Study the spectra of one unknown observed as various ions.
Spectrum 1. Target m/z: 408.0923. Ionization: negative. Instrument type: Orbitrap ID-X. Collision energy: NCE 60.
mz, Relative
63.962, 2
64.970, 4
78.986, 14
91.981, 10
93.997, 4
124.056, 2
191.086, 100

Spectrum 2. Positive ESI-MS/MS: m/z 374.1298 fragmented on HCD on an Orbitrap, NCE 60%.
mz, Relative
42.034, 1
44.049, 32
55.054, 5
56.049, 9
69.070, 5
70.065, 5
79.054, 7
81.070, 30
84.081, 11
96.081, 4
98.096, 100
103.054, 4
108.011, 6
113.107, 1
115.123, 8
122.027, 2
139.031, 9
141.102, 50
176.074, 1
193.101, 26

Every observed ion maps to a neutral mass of 373.1229 from 408.0923 as [M+Cl]-; 373.1225 from 374.1298 as [M+H]+.
Formula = C16H24ClN3O3S
Fragments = from the [M+H]+ precursor, 193.101 C7H17N2O2S+, 141.102 C7H13N2O+, 98.096 C6H12N+, 81.070 C6H9+, 44.049 C2H6N+
Smiles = CS(=O)(=O)NCC1CCCCN1C(=O)NCCc1ccc(Cl)cc1
